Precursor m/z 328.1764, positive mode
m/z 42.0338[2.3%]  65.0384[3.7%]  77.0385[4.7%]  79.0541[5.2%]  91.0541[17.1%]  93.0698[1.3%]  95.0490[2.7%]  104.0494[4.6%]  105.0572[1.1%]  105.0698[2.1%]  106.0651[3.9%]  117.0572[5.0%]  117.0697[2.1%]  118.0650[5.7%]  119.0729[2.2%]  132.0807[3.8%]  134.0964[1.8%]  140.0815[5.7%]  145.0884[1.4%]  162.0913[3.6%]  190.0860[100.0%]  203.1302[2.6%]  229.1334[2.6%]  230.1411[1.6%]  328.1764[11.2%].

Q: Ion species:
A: [M+H]+
Q: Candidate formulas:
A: C17H21N5O2 (-1.2 ppm), C9H23ClFN9O (-2.1 ppm), C12H21F4N5O (+2.8 ppm); 15 CHNOPSFCl formulas within 5 ppm
Q: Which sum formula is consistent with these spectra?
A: C17H21N5O2
Q: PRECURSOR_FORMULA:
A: C17H22N5O2+
Q: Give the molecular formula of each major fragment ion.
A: 190.0860 C11H12NO2+, 118.0650 C8H8N+, 117.0572 C8H7N+, 79.0541 C6H7+, 77.0385 C6H5+
Q: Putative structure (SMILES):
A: c1cc(C(=O)N2CC(Cn3ccnn3)C2)ccc1N1CCOCC1
Q: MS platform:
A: Orbitrap ID-X, MSn scans merged into one pseudo-MS2
Q: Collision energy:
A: merged NCE 20/30/40/60
